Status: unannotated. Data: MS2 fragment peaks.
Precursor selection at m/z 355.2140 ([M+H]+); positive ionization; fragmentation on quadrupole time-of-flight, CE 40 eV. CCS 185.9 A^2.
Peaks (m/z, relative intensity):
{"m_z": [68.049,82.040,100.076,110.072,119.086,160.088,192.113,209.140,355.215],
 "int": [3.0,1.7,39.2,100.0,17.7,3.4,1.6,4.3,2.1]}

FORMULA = C20H26N4O2
GROUPS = amide, methoxy, benzene ring, pyrrolidine
SMILES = n1nc2n(c1C1CC(OC)CN1C(=O)Cc1cc(C)ccc1C)CCC2
